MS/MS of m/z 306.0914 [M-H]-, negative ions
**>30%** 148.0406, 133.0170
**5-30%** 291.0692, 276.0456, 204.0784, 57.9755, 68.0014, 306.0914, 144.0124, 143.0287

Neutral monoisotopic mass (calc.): 307.0991
Which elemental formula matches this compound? C14H17N3O3S
Fragment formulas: 291.0692 C13H13N3O3S-, 276.0456 C12H10N3O3S-, 204.0784 C10H10N3O2-, 148.0406 C8H6NO2-, 57.9755 CNS-
What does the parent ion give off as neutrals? CH3 (a methyl radical) to 291.0692
Structure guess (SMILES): c1(OC)cc(C=NNC2=NC(=O)C(C)(C)S2)ccc1OC
MS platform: Orbitrap ID-X
CE: NCE 45
